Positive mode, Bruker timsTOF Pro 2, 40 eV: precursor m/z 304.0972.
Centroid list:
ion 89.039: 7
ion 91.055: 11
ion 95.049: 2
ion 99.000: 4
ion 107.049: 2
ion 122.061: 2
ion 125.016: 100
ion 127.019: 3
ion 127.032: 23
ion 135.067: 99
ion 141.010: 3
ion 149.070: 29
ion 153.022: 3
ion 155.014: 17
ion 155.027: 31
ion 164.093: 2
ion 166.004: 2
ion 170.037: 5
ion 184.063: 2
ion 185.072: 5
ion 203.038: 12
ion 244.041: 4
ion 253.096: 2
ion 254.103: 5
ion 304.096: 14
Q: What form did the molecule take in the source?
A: [M+H]+
Q: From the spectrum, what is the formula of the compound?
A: C14H14ClN5O
Q: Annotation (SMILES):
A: COc1cccc(Cl)c1CNc1ccc2nc(C)nn2n1
Q: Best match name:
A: N-[(2-chloro-6-methoxyphenyl)methyl]-2-methyl-[1,2,4]triazolo[1,5-b]pyridazin-6-amine
